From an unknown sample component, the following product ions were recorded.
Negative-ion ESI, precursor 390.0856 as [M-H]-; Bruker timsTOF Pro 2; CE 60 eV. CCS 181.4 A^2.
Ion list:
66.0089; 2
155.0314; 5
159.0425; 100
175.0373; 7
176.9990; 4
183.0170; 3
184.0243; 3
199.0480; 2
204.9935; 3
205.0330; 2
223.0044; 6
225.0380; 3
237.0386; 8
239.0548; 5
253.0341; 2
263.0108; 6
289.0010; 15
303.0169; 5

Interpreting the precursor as [M-H]- gives M = 390.0856 + 1.0073, i.e. 391.0929 Da.
Of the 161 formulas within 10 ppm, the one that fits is C14H16F3N5O3S (+0.7 ppm, RDBE 8).
Fragment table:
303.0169 C10H6F3N4O2S-, loss of C4H9NO
289.0010 C9H4F3N4O2S-, loss of C5H11NO
223.0044 C8H6F3O2S-, loss of C6H9N5O
204.9935 C8H4F3OS-, loss of C6H11N5O2
176.9990 C7H4F3S-, loss of C7H11N5O3
159.0425 C8H6F3-, loss of C6H9N5O3S
Assigned: N,N-dimethyl-2-{3-[2-methyl-4-(trifluoromethyl)benzenesulfonamido]-1H-1,2,4-triazol-1-yl}acetamide / C14H16F3N5O3S / FC(F)(F)c1ccc(S(=O)(=O)Nc2ncn(CC(=O)N(C)C)n2)c(C)c1
